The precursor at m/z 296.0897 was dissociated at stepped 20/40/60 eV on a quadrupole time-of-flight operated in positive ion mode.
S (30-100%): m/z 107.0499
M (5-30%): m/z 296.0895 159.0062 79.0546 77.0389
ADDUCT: [M+H]+
FORMULA: C15H12F3NO2
SMILES: CN(Cc1cccc(O)c1)C(=O)c1ccc(F)c(F)c1F
